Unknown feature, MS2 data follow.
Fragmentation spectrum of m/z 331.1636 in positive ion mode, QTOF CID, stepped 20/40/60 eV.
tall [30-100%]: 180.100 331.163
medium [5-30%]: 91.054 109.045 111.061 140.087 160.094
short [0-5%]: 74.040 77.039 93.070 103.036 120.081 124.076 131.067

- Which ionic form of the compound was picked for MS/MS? [M+H]+
- Assigned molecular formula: C16H21F3N2O2
- Which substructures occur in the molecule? amide; methoxy; tertiary amine; benzene ring; pyrrolidine; trifluoromethyl
- Structure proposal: COc1cccc(NC(=O)CN2CCC(C(F)(F)F)C2(C)C)c1
